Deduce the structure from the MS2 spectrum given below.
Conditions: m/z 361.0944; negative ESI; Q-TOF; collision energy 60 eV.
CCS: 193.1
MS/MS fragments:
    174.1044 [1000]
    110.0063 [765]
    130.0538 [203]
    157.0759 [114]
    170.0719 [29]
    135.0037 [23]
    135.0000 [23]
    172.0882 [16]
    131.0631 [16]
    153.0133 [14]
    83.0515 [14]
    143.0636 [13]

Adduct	[M-H]-
Formula	C17H16F2N4OS
Smiles	O=C(NCCCc1nc2ccccc2[nH]1)c1cccnc1SC(F)F
Name	N-[3-(1H-1,3-benzodiazol-2-yl)propyl]-2-[(difluoromethyl)sulfanyl]pyridine-3-carboxamide
